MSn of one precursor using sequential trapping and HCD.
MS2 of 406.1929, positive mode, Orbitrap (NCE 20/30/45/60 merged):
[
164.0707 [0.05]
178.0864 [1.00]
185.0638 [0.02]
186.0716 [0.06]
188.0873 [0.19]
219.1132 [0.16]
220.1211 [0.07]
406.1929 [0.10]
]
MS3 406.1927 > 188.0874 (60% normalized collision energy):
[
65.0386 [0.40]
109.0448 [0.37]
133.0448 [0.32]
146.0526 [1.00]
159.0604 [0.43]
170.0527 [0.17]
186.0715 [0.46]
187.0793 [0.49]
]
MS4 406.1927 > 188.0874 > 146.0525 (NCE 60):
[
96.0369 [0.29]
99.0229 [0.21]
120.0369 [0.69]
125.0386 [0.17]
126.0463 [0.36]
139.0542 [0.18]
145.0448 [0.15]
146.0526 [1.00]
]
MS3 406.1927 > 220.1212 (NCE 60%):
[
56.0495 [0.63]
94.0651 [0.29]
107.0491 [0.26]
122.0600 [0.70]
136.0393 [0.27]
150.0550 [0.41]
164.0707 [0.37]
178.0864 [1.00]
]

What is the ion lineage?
C24H25FN3O2+ -(C12H14N2O2)-> C12H11FN+ -(C2H4N)-> C10H7F+
C24H25FN3O2+ -(C12H9FN)-> C12H16N2O2+
- Precursor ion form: [M+H]+
- Neutral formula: C24H24FN3O2
- Resolved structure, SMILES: Fc1ccc(-c2cncc(CN3CCN(c4cccc5c4OCCO5)CC3)c2)cc1
- Name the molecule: Adoprazine
